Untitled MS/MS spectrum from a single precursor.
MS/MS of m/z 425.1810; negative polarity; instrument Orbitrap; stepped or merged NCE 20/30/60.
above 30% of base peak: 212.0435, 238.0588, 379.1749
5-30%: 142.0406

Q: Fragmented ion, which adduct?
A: [M+HCOO]-
Q: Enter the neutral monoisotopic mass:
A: 380.1824
Q: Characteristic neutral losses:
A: CH2O2 (formic acid from the adduct) to 379.1749
Q: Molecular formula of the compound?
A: C19H23F3N4O
Q: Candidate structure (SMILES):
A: FC(F)(F)c1nc(NC2CCN(CC3CCCO3)CC2)c2ccccc2n1
